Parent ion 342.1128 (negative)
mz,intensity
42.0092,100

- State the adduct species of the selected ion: [M-H]-
- Candidate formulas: C17H18ClN5O (+0.3 ppm), C13H23ClFNO6 (+0.8 ppm), C16H22ClNO5 (+4.2 ppm); 35 CHNOPSFCl formulas within 5 ppm
- Predicted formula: C17H18ClN5O
- Structure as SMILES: CCn1nnnc1NCc1cc(Cl)ccc1OCc1ccccc1
- MS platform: Orbitrap ID-X
- Which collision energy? NCE 60
